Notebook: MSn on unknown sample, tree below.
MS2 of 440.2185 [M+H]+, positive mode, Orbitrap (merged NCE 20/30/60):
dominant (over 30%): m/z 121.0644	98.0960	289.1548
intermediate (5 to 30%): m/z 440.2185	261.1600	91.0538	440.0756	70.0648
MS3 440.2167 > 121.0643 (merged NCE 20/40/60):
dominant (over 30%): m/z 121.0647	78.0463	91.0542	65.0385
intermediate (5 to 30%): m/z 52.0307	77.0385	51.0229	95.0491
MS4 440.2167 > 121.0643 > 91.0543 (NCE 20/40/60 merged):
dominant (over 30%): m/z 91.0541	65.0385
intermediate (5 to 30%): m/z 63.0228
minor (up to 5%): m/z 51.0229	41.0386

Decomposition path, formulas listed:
C24H30N3O5+ -(C16H21N3O4)-> C8H9O+ -(CH2O)-> C7H7+
{"formula": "C24H29N3O5", "smiles": "COc1cccc(CNC(=O)C2(C)CCCN(C(=O)Nc3ccc4c(c3)OCCO4)C2)c1", "name": "N1-(2,3-DIHYDRO-1,4-BENZODIOXIN-6-YL)-N3-[(3-METHOXYPHENYL)METHYL]-3-METHYLPIPERIDINE-1,3-DICARBOXAMIDE"}
